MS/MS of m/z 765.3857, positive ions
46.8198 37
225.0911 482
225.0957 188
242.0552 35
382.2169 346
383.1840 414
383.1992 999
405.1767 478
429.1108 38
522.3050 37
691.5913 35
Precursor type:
[2M+H]+
Anyone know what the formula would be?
C22H26N2O4
Rings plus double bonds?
11
Inferred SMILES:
C(C(=O)NC)C1CN(C(=O)c2cc(OC)ccc2-c2ccccc2C)CC1O
Instrument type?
Bruker timsTOF Pro 2
Collision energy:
20/40/60 eV combined
CCS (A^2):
269.1
